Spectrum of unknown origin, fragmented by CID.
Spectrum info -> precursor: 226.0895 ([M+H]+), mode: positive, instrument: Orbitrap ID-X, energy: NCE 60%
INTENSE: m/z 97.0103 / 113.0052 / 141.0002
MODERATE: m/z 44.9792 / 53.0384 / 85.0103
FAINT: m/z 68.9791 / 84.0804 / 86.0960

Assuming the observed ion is [M+H]+, M is 226.0895 - 1.0073 = 225.0822 Da.
Got 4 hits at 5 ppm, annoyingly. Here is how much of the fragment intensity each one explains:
C11H15NO2S -0.6 ppm, 100%
C9H9F2N5 -1.7 ppm, 8%
C6H16ClN5S +3.2 ppm, 46%
C8H13F2NO4 +4.3 ppm, 9%
C11H15NO2S (-0.6 ppm, RDBE 5) gives the best fit to the product ions.
Key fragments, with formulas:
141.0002 C6H5O2S+, loss of piperidine (C5H11N)
113.0052 C5H5OS+, loss of C6H11NO
97.0103 C5H5S+, loss of C6H11NO2
85.0103 C4H5S+, loss of C7H11NO2
84.0804 C5H10N+, loss of C6H6O2S; tetrahydropyridinium (piperidine type)
53.0384 C4H5+, loss of C7H11NO2S
What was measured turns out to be O=C(O)c1ccc(CN2CCCCC2)s1, i.e. C11H15NO2S.
